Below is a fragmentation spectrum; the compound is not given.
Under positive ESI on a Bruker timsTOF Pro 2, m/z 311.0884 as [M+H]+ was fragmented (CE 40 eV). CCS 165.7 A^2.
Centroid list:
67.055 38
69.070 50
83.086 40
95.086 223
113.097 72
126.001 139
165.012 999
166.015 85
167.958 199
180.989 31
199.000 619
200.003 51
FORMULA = C14H18N2O2S2
SMILES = C1COCCC1C(C)Sc1nc2ccsc2c(=O)n1C
